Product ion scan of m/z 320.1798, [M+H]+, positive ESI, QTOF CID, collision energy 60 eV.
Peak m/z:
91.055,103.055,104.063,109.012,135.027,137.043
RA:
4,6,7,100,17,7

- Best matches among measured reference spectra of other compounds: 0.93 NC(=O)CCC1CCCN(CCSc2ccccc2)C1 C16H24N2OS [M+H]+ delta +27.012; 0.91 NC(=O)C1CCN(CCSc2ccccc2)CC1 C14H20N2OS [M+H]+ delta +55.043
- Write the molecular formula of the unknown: C17H25N3OS
- What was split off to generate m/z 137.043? C9H17N3O
- Structure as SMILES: O=C(CN1CCN(CCSc2ccccc2)CC1)NC1CC1
